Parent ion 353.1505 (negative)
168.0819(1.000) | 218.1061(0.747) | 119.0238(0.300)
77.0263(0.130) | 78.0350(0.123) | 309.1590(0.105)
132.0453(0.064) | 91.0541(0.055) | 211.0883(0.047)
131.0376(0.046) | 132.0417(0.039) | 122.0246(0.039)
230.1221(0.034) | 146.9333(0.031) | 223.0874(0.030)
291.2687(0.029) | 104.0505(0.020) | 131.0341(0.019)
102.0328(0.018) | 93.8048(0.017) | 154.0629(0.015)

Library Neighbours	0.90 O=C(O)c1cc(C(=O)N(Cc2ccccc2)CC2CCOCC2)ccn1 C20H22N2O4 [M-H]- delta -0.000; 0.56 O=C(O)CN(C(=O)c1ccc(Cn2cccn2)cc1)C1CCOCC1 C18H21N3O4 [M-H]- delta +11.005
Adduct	[M-H]-
Candidate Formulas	C20H22N2O4 (-0.5 ppm), C10H20F6N6O (-7.1 ppm), C18H19FN6O (-7.5 ppm); 66 CHNOPSFCl formulas within 10 ppm
Formula	C20H22N2O4
Fragments	309.1590 C19H21N2O2-; 218.1061 C12H14N2O2-; 211.0883 C13H11N2O-; 168.0819 C12H10N-; 132.0453 C8H6NO-; 119.0238 C6H3N2O-; 91.0541 C7H7-; 78.0350 C5H4N-
Smiles	O=C(O)c1ccnc(C(=O)N(Cc2ccccc2)CC2CCOCC2)c1
Instrument	Bruker timsTOF Pro 2
Collision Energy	40 eV
Ccs	192.3
